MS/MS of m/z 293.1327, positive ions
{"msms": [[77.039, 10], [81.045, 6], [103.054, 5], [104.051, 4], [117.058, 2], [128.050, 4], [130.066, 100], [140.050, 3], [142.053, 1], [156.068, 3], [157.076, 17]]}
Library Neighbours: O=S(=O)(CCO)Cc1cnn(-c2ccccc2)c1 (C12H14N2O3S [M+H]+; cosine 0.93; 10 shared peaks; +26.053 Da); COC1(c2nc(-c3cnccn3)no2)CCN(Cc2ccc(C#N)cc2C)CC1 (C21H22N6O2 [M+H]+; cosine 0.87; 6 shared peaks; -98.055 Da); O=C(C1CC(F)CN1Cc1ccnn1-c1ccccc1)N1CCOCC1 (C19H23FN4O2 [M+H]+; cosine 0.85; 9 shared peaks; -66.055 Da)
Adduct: [M+H]+
Formula: C15H20N2O2S
Fragments: 157.076 C10H9N2+, 140.050 C10H6N+, 128.050 C9H6N+, 81.045 C4H5N2+, 77.039 C6H5+
Smiles: CC(C)CCS(=O)(=O)Cc1cnn(-c2ccccc2)c1
Instrument: Bruker timsTOF Pro 2
Collision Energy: 60 eV
Ccs: 176.2
